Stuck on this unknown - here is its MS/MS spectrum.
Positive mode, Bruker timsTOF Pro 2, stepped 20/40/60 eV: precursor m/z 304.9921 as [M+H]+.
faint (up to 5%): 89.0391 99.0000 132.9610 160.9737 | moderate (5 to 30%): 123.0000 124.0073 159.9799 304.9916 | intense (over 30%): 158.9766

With [M+H]+ as the ion type, we get M = 304.9921 - 1.0073 = 303.9848.
Formula: C11H10Cl2N2O2S, +2.7 ppm, RDBE 7 (one of 68 candidates at 10 ppm).
Going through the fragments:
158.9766 C7H5Cl2+, loss of C4H6N2O2S
124.0073 C7H5Cl+, loss of C4H6ClN2O2S
123.0000 C7H4Cl+, loss of C4H7ClN2O2S
89.0391 C7H5+, loss of C4H6Cl2N2O2S
Annotation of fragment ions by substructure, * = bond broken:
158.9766 *Cc1cccc(Cl)c1Cl
It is 1-[(2,3-dichlorophenyl)methyl]-2-methanesulfonyl-1H-imidazole, C11H10Cl2N2O2S; SMILES string CS(=O)(=O)c1nccn1Cc1cccc(Cl)c1Cl.
